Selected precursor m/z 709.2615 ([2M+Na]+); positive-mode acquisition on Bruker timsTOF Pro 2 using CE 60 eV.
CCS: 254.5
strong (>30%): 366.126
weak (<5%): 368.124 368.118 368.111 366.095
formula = C18H21N3O2S
